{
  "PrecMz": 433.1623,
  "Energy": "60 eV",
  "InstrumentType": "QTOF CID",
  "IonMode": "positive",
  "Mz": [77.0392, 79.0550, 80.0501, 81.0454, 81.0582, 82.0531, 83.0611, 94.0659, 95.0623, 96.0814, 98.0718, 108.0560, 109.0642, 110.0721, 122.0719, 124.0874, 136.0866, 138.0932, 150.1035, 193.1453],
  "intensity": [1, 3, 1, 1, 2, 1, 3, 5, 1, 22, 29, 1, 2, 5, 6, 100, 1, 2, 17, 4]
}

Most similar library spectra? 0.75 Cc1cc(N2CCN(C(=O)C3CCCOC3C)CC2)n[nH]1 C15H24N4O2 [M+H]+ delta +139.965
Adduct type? [M+H]+
Monoisotopic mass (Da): 432.1544
Candidate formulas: C14H21F5N6O4 (+1.3 ppm), C20H22F2N6OS (+1.5 ppm), C12H27ClFN8O4P (-3.5 ppm), C19H21F5N4O2 (-8.0 ppm), C13H30Cl2N8O2S (-9.1 ppm); 208 CHNOPSFCl formulas within 10 ppm
What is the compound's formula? C20H22F2N6OS
Major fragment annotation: 193.1453 C10H17N4+, 124.0874 C6H10N3+, 98.0718 C4H8N3+, 96.0814 C6H10N+
Seeing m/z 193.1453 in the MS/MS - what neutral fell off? C10H6F2N2OS
Compound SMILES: CC(C(=O)Nc1nc(-c2ccc(F)c(F)c2)cs1)N1CCN(c2nccn2C)CC1
Any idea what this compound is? N-[4-(3,4-difluorophenyl)-1,3-thiazol-2-yl]-2-[4-(1-methyl-1H-imidazol-2-yl)piperazin-1-yl]propanamide
